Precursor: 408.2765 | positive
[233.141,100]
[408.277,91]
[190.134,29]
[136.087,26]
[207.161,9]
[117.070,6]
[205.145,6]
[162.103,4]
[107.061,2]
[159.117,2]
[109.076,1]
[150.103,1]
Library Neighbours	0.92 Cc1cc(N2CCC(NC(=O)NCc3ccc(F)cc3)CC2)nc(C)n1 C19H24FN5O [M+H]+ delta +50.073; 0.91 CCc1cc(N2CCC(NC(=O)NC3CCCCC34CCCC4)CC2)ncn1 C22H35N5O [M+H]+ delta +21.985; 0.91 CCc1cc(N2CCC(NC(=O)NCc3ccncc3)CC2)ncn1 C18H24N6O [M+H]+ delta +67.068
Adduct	[M+H]+
Neutral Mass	407.2685
Formula	C24H33N5O
Rdbe	11
Smiles	Cc1cc(N2CCC(NC(=O)NCC3(C)CCCc4ccccc43)CC2)nc(C)n1
Name	3-[1-(2,6-dimethylpyrimidin-4-yl)piperidin-4-yl]-1-[(1-methyl-1,2,3,4-tetrahydronaphthalen-1-yl)methyl]urea
Instrument	Bruker timsTOF Pro 2
Collision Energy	20/40/60 eV combined
Ccs	210.7
